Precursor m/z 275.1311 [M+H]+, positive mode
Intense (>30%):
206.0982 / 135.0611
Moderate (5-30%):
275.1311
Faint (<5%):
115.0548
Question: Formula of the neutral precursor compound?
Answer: C14H15FN4O
Question: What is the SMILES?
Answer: O=C(CCn1ccnn1)NC1CC1c1ccc(F)cc1
Question: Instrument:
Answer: Bruker timsTOF Pro 2
Question: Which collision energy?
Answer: 20 eV
Question: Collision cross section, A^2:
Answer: 172.3
